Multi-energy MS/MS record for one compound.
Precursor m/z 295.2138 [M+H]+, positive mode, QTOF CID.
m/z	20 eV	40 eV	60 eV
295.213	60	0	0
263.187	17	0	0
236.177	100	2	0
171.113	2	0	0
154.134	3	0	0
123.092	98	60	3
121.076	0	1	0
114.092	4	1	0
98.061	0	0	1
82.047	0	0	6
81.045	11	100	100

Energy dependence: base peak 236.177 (C13H22N3O+) at low CE -> 81.045 (C4H5N2+) at high CE.
- Peak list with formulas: 263.187 C14H23N4O+, 236.177 C13H22N3O+, 123.092 C7H11N2+, 81.045 C4H5N2+
- Deduce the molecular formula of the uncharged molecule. C15H26N4O2
- Deduced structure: CNC(=O)C1(COC)CCCN1Cc1ccn(C(C)C)n1
